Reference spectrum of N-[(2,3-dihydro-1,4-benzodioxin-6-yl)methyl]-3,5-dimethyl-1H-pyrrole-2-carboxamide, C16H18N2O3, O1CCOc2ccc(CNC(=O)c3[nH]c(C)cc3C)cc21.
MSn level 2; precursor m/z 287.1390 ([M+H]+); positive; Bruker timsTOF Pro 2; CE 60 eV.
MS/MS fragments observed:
Product m/z | Intensity | label
:-: | :-: | :-:
123.045 | 1.00 | C7H7O2+
149.060 | 0.71 | C9H9O2+
77.040 | 0.67 | C6H5+
105.035 | 0.34 | C7H5O+
121.066 | 0.22 | C8H9O+
122.061 | 0.22 | C7H8NO+
91.055 | 0.16 | C7H7+
131.050 | 0.13 | C9H7O+
103.055 | 0.10 | C8H7+
93.071 | 0.08 | C7H9+
94.066 | 0.08 | C6H8N+
